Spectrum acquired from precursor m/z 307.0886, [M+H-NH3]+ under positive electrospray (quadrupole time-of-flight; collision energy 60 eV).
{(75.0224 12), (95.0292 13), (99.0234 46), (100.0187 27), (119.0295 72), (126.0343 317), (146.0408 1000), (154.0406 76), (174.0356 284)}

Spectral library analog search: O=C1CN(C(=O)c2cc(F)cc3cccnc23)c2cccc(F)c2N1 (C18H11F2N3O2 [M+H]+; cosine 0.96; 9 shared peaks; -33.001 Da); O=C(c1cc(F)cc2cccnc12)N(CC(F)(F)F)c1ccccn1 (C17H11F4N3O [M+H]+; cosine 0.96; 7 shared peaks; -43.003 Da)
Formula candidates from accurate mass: C13H17F4N3S (-0.2 ppm), C18H14FN3O2 (+2.7 ppm), C8H12F3N9O2 (+3.9 ppm), C15H18ClF4N (+4.6 ppm); 55 CHNOPSFCl formulas within 10 ppm
Deduce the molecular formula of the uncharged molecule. C18H14FN3O2
PRECURSOR_FORMULA: C18H12FN2O2+
Label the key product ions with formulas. 174.0356 C10H5FNO+, 146.0408 C9H5FN+, 126.0343 C9H4N+, 99.0234 C8H3+
Equivalents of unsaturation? 13
Compound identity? N-(2-carbamoyl-3-methylphenyl)-6-fluoroquinoline-8-carboxamide
Connectivity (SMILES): Cc1cccc(NC(=O)c2cc(F)cc3cccnc23)c1C(N)=O
